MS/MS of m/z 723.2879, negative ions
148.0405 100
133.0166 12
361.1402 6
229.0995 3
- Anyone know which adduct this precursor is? [2M-H]-
- Molecule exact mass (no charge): 362.1478
- Which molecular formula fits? C18H22N2O6
- Precursor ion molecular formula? C36H43N4O12-
- MS2 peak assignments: 361.1402 C18H21N2O6-, 148.0405 C8H6NO2-
- Structure, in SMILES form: c1(OC)cc(C#N)ccc1OCC(=O)N(CCC(=O)O)C1CCOCC1
- Instrument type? Bruker timsTOF Pro 2
- Collision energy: 40 eV
- Collision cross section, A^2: 262.5
